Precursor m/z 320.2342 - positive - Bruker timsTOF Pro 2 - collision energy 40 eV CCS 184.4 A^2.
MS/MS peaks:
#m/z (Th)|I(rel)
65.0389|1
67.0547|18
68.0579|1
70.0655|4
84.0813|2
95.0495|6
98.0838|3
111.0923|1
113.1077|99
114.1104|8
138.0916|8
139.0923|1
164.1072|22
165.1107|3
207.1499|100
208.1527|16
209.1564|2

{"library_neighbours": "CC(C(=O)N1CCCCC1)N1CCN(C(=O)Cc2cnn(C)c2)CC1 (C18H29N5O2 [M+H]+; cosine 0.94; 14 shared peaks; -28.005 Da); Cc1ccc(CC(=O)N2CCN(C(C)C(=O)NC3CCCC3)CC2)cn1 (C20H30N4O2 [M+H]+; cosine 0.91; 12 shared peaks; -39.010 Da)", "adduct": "[M+H]+", "candidate_formulas": "C16H34NO3P (-2.2 ppm), C17H34ClNO2 (-2.8 ppm), C18H29N3O2 (+3.0 ppm), C15H33N3O2S (-7.6 ppm), C13H27F2N7 (-8.4 ppm); 10 CHNOPSFCl formulas within 10 ppm", "formula": "C18H29N3O2", "fragments": "207.1499 C12H19N2O+; 164.1072 C10H14NO+; 113.1077 C6H13N2+", "diagnostic_ions": "84.0813 = tetrahydropyridinium (piperidine type)", "smiles": "C1CCN(C(=O)C(C)N2CCN(C(=O)C3CC=CC3)CC2)CC1", "name": "2-[4-(cyclopent-3-ene-1-carbonyl)piperazin-1-yl]-1-(piperidin-1-yl)propan-1-one"}
